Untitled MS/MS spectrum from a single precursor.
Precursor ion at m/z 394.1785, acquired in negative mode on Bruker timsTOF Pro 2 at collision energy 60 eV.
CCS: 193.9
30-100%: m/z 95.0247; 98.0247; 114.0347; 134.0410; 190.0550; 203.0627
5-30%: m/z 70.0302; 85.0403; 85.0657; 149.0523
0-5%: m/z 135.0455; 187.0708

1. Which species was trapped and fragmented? [M+HCOO]-
2. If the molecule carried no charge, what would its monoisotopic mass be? 349.1802
3. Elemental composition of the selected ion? C19H25FN3O5-
4. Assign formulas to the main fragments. 203.0627 C11H8FN2O-; 190.0550 C10H7FN2O-; 149.0523 C8H6FN2-; 95.0247 C4H3N2O-; 85.0657 C5H9O-; 85.0403 C3H5N2O-; 70.0302 C3H4NO-
5. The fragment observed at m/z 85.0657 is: C5H9O-
6. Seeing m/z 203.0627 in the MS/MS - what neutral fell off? C8H17NO4
7. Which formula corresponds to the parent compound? C18H24FN3O3
8. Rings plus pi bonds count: 8
9. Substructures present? amide, alcohol, benzene ring, aryl fluoride
10. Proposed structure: CCC(O)(CC)CNC(=O)CCc1nc(-c2ccc(F)c(C)c2)no1
11. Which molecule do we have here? N-(2-ethyl-2-hydroxybutyl)-3-[3-(4-fluoro-3-methylphenyl)-1,2,4-oxadiazol-5-yl]propanamide
